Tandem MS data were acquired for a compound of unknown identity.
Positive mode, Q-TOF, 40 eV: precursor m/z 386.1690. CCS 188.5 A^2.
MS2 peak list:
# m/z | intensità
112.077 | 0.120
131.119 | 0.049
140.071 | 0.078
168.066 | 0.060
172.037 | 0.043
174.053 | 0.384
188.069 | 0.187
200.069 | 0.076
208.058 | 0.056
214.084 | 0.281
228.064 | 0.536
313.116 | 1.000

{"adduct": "[M+H]+", "neutral_mass": "385.1613", "precursor_ion": "C18H23F3N3O3+", "fragments": "313.116 C15H16F3N2O2+, 228.064 C11H9F3NO+, 214.084 C11H11F3N+, 200.069 C10H9F3N+, 188.069 C9H9F3N+, 174.053 C8H7F3N+, 168.066 C8H10NO3+, 112.077 C6H10NO+", "formula": "C18H22F3N3O3", "rdbe": "8", "groups": "amide; lactam; benzene ring; trifluoromethyl", "name": "N-ethyl-2-(N-ethyl-1-{5-oxo-1-[3-(trifluoromethyl)phenyl]pyrrolidin-3-yl}formamido)acetamide", "smiles": "O=C(CN(CC)C(=O)C1CC(=O)N(c2cccc(C(F)(F)F)c2)C1)NCC"}
